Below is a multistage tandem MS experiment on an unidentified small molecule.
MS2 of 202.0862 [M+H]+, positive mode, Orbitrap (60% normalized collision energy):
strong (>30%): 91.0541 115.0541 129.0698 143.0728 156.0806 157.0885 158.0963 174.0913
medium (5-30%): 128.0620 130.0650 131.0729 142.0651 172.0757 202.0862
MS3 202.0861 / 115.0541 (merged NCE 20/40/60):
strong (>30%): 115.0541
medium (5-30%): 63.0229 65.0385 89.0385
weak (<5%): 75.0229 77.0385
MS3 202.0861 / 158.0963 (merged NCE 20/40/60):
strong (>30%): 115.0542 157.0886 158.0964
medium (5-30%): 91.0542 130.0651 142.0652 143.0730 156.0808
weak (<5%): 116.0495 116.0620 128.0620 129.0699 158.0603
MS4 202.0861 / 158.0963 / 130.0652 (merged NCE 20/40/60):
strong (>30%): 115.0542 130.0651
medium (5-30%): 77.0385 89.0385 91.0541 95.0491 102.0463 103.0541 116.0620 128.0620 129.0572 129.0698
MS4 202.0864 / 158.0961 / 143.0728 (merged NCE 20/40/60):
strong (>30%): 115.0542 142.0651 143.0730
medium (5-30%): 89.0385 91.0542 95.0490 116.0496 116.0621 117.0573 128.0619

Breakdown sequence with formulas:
C12H12NO2+, minus CO2 gives C11H12N+, minus C2H4 gives C9H8N+
C12H12NO2+, minus CO2 gives C11H12N+, minus CH3 gives C10H9N+
1. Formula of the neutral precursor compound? C12H11NO2
2. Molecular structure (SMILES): Cc1nc2ccccc2c(C(=O)O)c1C
